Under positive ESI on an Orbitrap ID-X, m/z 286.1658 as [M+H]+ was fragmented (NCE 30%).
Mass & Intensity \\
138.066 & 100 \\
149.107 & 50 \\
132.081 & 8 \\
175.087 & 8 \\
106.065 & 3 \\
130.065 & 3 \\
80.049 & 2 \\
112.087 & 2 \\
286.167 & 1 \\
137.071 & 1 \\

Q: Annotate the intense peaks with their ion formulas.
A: 175.087 C10H11N2O+; 149.107 C9H13N2+; 138.066 C6H8N3O+; 132.081 C9H10N+
Q: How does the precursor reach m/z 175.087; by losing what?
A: C5H9N3
Q: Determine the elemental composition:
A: C15H19N5O
Q: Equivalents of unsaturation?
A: 9
Q: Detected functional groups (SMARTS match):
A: urea, pyridine, pyrrolidine, pyrazole
Q: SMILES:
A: Cc1cc(NC(=O)N2CCCC2c2cccnc2)n(C)n1
